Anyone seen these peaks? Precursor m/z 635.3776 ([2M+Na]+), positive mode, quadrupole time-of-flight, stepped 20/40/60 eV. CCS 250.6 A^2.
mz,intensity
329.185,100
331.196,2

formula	C17H26N2O3
precursor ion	C34H52N4NaO6+
